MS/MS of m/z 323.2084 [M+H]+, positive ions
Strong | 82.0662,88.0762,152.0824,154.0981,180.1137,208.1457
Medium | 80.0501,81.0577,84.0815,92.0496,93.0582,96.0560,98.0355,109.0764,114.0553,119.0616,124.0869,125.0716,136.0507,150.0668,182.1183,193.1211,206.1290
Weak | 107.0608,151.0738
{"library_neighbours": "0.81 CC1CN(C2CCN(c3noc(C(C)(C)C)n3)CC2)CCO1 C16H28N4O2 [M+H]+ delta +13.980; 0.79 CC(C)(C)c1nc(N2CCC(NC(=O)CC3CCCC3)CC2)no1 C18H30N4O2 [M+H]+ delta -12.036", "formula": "C16H26N4O3", "fragments": "208.1457 C11H18N3O+, 180.1137 C9H14N3O+, 154.0981 C7H12N3O+, 152.0824 C7H10N3O+, 109.0764 C6H9N2+, 88.0762 C4H10NO+, 82.0662 C5H8N+, 80.0501 C5H6N+", "groups": "amide, piperidine, morpholine", "smiles": "O1CCN(C(=O)C2CCN(c3noc(C(C)(C)C)n3)CC2)CC1", "instrument": "Bruker timsTOF Pro 2", "collision_energy": "60 eV", "ccs": "182.8"}
